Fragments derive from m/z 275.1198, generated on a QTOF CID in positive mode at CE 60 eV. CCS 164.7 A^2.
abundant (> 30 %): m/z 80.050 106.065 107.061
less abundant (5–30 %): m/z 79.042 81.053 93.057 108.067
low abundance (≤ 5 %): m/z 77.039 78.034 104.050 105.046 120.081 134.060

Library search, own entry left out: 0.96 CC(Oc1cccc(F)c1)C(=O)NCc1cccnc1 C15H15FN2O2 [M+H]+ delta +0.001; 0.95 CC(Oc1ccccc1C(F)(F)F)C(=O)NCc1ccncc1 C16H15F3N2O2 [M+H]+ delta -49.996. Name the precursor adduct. [M+H]+. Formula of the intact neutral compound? C15H15FN2O2. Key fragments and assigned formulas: 134.060 C8H8NO+, 107.061 C6H7N2+, 93.057 C6H7N+, 80.050 C5H6N+, 79.042 C5H5N+. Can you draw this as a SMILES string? CC(Oc1ccc(F)cc1)C(=O)NCc1ccncc1. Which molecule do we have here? 2-(4-fluorophenoxy)-N-[(pyridin-4-yl)methyl]propanamide.
